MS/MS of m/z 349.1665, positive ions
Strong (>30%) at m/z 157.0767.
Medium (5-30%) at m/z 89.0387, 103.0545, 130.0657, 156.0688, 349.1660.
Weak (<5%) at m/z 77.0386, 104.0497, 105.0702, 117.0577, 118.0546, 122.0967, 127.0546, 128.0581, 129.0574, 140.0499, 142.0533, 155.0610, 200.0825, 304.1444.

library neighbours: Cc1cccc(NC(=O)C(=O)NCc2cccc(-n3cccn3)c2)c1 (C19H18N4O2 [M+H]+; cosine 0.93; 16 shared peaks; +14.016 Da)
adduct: [M+H]+
formula: C20H20N4O2
fragments: 157.0767 C10H9N2+, 156.0688 C10H8N2+, 130.0657 C9H8N+, 103.0545 C8H7+, 89.0387 C7H5+
smiles: CCc1cccc(NC(=O)C(=O)NCc2cccc(-n3cccn3)c2)c1
instrument: Bruker timsTOF Pro 2
collision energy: stepped 20/40/60 eV
ccs: 189.2
